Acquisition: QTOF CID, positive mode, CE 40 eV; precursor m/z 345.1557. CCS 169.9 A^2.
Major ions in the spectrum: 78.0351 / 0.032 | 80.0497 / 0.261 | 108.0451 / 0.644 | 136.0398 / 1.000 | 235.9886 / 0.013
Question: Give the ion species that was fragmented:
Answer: [M+H]+
Question: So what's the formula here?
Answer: C17H20N4O4
Question: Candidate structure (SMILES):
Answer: CC1CN(C(=O)Cn2ccccc2=O)CC(c2nc(C3CC3)no2)O1
